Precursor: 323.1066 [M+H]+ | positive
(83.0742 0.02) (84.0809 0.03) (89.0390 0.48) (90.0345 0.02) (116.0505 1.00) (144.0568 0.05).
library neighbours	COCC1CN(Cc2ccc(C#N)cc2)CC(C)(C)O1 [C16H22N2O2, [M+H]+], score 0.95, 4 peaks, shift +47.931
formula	C15H18N2O4S
rdbe	8
name	2-{1-[3-(cyanomethyl)benzenesulfonyl]piperidin-2-yl}acetic acid
smiles	N#CCc1cccc(S(=O)(=O)N2CCCCC2CC(=O)O)c1
instrument	Bruker timsTOF Pro 2
collision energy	60 eV
ccs	163.3
